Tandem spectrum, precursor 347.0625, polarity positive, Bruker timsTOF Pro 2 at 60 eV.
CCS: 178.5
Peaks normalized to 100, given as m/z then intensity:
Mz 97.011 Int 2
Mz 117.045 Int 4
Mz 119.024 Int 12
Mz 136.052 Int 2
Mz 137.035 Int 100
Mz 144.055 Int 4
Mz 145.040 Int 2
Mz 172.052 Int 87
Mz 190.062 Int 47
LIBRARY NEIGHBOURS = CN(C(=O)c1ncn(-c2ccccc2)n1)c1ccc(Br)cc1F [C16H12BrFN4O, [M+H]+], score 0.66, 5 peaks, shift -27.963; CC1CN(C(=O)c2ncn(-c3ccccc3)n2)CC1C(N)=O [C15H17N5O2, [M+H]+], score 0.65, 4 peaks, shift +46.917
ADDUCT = [M+H]+
FORMULA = C12H12F2N4O4S
FRAGMENTS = 144.055 C8H6N3+, 119.024 C6H3N2O+
GROUPS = sulfonamide; pyridine
SMILES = CN1CCC(c2nc(-c3ccnc(OC(F)F)c3)no2)S1(=O)=O
